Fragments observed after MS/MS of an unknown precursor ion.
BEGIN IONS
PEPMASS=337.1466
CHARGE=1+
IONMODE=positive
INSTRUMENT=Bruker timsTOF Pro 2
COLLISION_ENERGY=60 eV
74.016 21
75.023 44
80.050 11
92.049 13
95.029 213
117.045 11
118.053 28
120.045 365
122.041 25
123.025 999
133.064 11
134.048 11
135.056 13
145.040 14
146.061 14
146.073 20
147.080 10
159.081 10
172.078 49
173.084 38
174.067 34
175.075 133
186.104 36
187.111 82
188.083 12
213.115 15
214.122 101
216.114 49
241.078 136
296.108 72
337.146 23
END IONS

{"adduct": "[M+H]+", "formula": "C19H17FN4O", "rdbe": "13", "groups": "amide; benzene ring; aryl fluoride", "smiles": "O=C(Nc1ccc(-c2nnc3n2CCCC3)cc1)c1ccccc1F"}
